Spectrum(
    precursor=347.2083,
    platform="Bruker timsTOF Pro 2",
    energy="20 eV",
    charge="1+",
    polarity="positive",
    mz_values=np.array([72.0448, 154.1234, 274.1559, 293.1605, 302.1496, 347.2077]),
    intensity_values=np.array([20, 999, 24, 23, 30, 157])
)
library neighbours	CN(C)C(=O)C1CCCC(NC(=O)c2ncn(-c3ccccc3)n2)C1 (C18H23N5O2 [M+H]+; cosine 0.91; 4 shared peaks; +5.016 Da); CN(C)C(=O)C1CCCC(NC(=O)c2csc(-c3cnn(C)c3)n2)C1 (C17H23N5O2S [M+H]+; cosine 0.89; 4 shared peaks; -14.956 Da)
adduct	[M+H]+
candidate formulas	C10H28ClFN8O2 (+0.7 ppm), C18H26N4O3 (+1.5 ppm), C15H30N4O3S (-8.2 ppm); 28 CHNOPSFCl formulas within 10 ppm
formula	C18H26N4O3
fragments	154.1234 C9H16NO+
smiles	CN(C)C(=O)C1CCCC(NC(=O)c2cnc(OCC3CC3)cn2)C1
